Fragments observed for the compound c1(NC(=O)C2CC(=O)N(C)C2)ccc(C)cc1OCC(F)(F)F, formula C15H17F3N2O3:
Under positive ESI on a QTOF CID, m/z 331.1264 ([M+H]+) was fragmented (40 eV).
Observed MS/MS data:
Moderate, 5-30%: 288.084 [C13H13F3NO3+],242.079 [C12H11F3NO+],204.064 [C9H9F3NO+],205.071 [C9H10F3NO+],122.060 [C7H8NO+]
Intense, >30%: 98.061 [C5H8NO+],206.079 [C9H11F3NO+],123.068 [C7H9NO+]
Collision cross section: 175.9
